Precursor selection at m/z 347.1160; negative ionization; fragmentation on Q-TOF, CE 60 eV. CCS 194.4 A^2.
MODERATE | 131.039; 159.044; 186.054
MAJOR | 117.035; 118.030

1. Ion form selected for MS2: [M-H]-
2. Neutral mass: 348.1222
3. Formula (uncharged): C19H16N4O3
4. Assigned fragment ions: 159.044 C10H7O2-; 117.035 C8H5O-
5. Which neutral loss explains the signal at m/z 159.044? C9H8N4O
6. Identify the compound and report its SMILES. COc1ccc(-c2nc(CNC(=O)c3cc4ccccc4o3)n[nH]2)cc1
